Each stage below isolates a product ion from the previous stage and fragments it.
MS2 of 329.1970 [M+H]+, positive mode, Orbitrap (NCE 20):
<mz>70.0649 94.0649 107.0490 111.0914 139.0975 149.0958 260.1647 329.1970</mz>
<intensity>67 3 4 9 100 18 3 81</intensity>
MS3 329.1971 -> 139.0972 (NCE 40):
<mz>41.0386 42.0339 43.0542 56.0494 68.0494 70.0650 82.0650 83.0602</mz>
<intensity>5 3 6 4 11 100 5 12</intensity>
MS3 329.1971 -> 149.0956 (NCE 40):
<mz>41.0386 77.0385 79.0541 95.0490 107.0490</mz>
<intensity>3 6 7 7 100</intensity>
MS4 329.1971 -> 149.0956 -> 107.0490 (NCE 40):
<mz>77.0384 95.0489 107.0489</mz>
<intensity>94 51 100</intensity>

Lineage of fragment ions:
C18H25N4O2+ -(C12H14O2)-> C6H11N4+
C18H25N4O2+ -(C8H12N4O)-> C10H13O+ -(C3H6)-> C7H7O+
formula: C18H24N4O2
smiles: CCCOc1ccc(CCC(=O)N2CCC(n3ccnn3)C2)cc1
